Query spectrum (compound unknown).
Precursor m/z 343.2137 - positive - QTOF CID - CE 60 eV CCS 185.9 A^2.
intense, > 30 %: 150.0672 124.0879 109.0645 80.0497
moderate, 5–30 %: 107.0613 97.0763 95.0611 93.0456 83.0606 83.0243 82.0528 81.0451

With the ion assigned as [M+H]+, the free molecule has mass 343.2137 - 1.0073 = 342.2064.
Elemental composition C19H26N4O2 (+2.5 ppm, RDBE 9), picked from 33 formulas within 10 ppm.
My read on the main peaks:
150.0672 C7H8N3O+, loss of C12H19NO
124.0879 C6H10N3+, loss of C13H17NO2
95.0611 C5H7N2+, loss of C14H20N2O2
83.0606 C4H7N2+, loss of C15H20N2O2
80.0497 C5H6N+, loss of C14H21N3O2
Fragment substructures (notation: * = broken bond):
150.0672 *CCc1cc(NC(*)=O)n(C)n1
124.0879 *CCc1cc(N*)n(C)n1
95.0611 *Cc1cc(*)n(C)n1
83.0606 *c1cc(*)n(C)n1
Result: 3-[3-(2-methoxyethyl)-1-methyl-1H-pyrazol-5-yl]-1-[(2-methyl-2,3-dihydro-1H-inden-2-yl)methyl]urea | C19H26N4O2 | COCCc1cc(NC(=O)NCC2(C)Cc3ccccc3C2)n(C)n1
